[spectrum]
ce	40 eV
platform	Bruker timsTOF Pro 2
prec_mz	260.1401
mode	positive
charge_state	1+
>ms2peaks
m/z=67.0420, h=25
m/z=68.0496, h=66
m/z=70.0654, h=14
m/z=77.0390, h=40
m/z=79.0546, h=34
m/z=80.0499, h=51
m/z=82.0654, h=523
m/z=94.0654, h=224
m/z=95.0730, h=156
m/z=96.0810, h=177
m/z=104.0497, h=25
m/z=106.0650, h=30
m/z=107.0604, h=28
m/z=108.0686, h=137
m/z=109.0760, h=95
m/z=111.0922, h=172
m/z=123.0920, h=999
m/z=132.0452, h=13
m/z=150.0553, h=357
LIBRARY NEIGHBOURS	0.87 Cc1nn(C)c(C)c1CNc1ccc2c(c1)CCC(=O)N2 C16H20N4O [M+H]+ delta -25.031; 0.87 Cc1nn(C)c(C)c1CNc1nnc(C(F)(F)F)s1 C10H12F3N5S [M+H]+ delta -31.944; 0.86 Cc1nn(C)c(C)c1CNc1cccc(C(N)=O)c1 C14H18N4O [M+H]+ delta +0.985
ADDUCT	[M+H]+
NEUTRAL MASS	259.1321
CANDIDATE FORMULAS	C14H17N3O2 (+2.9 ppm), C11H21ClF3N (+5.3 ppm), C9H17F4N3O (+7.9 ppm), C7H14FN9O (+8.8 ppm); 12 CHNOPSFCl formulas within 10 ppm
FORMULA	C14H17N3O2
NAME	4-{[(1,3,5-trimethyl-1H-pyrazol-4-yl)methyl]amino}benzoic acid
SMILES	Cc1nn(C)c(C)c1CNc1ccc(C(=O)O)cc1
